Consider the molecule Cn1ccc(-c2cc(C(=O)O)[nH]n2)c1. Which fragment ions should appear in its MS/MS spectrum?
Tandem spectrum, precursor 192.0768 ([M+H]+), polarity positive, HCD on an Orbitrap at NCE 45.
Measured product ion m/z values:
# s [> 30 %]
118.0648 / 119.0600 / 192.0767 [C9H10N3O2+]
# m [5–30 %]
78.0334 [C5H4N+] / 81.0568 [C5H7N+] / 91.0539 / 92.0492 / 94.0648 / 117.0570 / 146.0595 / 146.0714 [C8H8N3+] / 164.0818 [C8H10N3O+] / 174.0662 [C9H8N3O+]
# w [≤ 5 %]
65.0383 [C5H5+] / 105.0445 / 177.0534 [C8H7N3O2+]
